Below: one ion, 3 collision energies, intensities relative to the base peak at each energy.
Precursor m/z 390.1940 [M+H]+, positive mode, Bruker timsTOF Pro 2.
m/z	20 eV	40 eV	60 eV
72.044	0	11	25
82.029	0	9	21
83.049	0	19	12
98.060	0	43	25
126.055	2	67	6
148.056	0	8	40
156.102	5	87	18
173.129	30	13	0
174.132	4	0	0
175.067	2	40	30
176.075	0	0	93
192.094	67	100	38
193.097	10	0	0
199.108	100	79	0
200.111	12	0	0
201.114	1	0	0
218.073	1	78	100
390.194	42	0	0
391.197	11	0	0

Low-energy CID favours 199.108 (C9H15N2O3+), whereas high-energy CID favours 218.073 (C11H9FN3O+).
- Best-fit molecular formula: C19H24FN5O3
- SMILES: CN(C)C(=O)C1CCC(CNC(=O)NCc2ccc(-n3ccnc3)c(F)c2)O1
- Chemical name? 5-{[({[3-fluoro-4-(1H-imidazol-1-yl)phenyl]methyl}carbamoyl)amino]methyl}-N,N-dimethyloxolane-2-carboxamide
